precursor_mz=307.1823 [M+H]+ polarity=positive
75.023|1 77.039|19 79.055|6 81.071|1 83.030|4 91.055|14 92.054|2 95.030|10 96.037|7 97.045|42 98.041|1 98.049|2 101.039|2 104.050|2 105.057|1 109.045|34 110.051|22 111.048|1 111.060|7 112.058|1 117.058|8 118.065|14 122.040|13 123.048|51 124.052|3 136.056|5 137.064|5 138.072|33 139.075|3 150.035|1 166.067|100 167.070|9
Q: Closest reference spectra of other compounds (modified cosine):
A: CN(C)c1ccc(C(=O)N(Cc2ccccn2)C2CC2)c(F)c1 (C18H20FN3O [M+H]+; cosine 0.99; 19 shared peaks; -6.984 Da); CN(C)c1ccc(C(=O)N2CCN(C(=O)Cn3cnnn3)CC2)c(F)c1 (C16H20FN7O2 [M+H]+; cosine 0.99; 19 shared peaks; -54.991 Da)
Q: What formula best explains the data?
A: C17H23FN2O2
Q: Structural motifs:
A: amide; alcohol; aniline nitrogen; benzene ring; aryl fluoride
Q: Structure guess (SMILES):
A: CN(C)c1ccc(C(=O)NC2C3CCC(C3)C2CO)c(F)c1
Q: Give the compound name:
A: 4-(dimethylamino)-2-fluoro-N-[3-(hydroxymethyl)bicyclo[2.2.1]heptan-2-yl]benzamide
Q: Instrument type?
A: Bruker timsTOF Pro 2
Q: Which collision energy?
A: 60 eV
Q: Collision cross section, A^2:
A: 172.5
